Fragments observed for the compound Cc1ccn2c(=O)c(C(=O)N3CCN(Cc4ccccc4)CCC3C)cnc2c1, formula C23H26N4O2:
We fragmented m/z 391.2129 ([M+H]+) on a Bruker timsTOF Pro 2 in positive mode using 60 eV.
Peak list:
strong (>30%): 119.0612 92.0502
medium (5-30%): 187.0508 186.0667
weak (<5%): 230.0929 91.0553 65.0390
